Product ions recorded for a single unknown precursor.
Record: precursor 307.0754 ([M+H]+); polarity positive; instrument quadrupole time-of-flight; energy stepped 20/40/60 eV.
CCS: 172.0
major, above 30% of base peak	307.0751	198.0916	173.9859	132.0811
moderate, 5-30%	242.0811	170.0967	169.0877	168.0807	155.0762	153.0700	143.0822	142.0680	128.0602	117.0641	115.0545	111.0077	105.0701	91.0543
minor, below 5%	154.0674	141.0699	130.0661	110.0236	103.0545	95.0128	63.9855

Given [M+H]+, one obtains M = 307.0754 - 1.0073 = 306.0681 Da.
Mass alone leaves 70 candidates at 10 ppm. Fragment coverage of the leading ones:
C13H12FN4O2P -0.2 ppm, 82%
C14H12ClFN4O -0.8 ppm, 82%
C11H15FN2O5S -1.5 ppm, 88%
C14H14N2O4S +2.3 ppm, 90%
C7H9ClF2N10 +4.2 ppm, 78%
Since C14H14N2O4S explains more fragment intensity than any rival, it was chosen (+2.3 ppm, RDBE 9).
Given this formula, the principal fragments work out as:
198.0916 C13H12NO+, loss of CH3NO3S
173.9859 C5H4NO4S+, loss of C9H11N
170.0967 C12H12N+, loss of C2H3NO4S
132.0811 C9H10N+, loss of C5H5NO4S
115.0545 C9H7+, loss of C5H8N2O4S
Bond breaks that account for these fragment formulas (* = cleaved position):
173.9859 *C(=O)c1ccc(S(N)(=O)=O)o1
132.0811 *N1CCc2ccccc2C1
115.0545 *CCc1ccccc1C*
Solution: 5-(1,2,3,4-tetrahydroisoquinoline-2-carbonyl)furan-2-sulfonamide (C14H14N2O4S), SMILES NS(=O)(=O)c1ccc(C(=O)N2CCc3ccccc3C2)o1.
